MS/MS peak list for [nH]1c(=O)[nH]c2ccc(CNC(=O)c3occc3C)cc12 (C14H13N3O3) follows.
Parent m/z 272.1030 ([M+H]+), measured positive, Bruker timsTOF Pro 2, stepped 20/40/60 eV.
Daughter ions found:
strong (>30%): 147.0562 [C8H7N2O+]
medium (5-30%): 109.0292 [C6H5O2+] 119.0609 [C7H7N2+]
weak (<5%): 93.0526 138.0565 [C7H8NO2+]
Collision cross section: 160.7
